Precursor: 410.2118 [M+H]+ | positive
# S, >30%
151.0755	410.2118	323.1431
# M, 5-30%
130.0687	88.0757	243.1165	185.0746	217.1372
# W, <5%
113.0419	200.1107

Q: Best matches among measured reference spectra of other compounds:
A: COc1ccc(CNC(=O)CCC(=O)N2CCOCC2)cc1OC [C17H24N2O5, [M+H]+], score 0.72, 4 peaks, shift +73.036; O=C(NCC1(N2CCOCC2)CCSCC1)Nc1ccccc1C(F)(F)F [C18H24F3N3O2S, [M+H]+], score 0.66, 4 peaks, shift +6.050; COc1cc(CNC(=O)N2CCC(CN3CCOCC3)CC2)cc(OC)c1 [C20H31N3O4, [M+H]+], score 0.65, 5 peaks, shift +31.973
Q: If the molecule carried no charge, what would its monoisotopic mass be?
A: 409.2035
Q: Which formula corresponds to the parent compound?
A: C20H31N3O4S
Q: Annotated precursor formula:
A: C20H32N3O4S+
Q: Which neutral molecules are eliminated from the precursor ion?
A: C4H9NO (morpholine) to 323.1431
Q: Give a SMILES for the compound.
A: COc1ccc(CNC(=O)NCC2(N3CCOCC3)CCSCC2)cc1OC
Q: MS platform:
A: Orbitrap ID-X
Q: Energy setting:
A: 20% (normalized)
